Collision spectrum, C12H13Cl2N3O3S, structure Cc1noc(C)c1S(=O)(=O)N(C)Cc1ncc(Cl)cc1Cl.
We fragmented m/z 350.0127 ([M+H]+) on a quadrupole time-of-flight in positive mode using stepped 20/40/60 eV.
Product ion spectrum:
+++ [30-100%]: [252.9608 [C7H7Cl2N2O2S+] / 159.9721 [C6H4Cl2N+] / 123.9952 [C6H3ClN+]]
++ [5-30%]: [350.0139 [C12H14Cl2N3O3S+] / 132.9609 / 125.0029]
+ [0-5%]: [117.9959 [C3H4NO2S+] / 90.0341 [C6H4N+]]
Ion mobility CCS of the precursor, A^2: 171.8
